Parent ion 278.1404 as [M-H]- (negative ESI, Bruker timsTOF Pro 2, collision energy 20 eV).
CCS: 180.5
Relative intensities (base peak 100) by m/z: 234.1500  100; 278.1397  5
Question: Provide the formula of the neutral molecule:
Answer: C15H21NO4
Question: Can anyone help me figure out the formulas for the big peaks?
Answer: 234.1500 C14H20NO2-
Question: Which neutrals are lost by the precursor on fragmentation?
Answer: CO2 (carbon dioxide) to 234.1500
Question: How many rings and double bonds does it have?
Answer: 6
Question: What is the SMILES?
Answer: CC(C)N(C(=O)c1cc(C(=O)O)co1)C1CC(C)(C)C1
